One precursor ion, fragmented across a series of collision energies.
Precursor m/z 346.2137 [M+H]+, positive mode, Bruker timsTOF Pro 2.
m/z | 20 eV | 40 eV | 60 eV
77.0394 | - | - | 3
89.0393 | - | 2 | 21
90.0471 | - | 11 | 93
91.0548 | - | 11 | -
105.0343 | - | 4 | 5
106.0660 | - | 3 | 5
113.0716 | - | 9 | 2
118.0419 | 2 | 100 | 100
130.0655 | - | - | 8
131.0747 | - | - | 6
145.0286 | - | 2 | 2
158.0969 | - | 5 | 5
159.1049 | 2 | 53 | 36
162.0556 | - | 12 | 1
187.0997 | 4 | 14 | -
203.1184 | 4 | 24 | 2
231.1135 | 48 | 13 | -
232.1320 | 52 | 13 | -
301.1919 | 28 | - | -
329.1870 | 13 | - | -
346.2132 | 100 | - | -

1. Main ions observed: 329.1870 C19H25N2O3+; 301.1919 C18H25N2O2+; 232.1320 C14H18NO2+; 231.1135 C13H15N2O2+; 203.1184 C12H15N2O+; 187.0997 C12H13NO+; 159.1049 C11H13N+; 91.0548 C7H7+
2. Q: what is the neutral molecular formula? C19H27N3O3
3. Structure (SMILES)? c1(C(=O)N2CCCC2C(N)=O)ccc(CN2CC(C)OC(C)C2)cc1
